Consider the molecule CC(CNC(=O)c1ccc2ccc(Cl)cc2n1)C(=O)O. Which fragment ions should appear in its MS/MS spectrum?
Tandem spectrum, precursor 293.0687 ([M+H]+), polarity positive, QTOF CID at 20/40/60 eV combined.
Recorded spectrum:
126.035	7
127.042	10
135.000	2
154.041	2
162.011	100
189.022	3
190.006	5
208.017	3
219.033	25
275.059	25
293.069	13
Ion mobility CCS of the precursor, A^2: 166.7
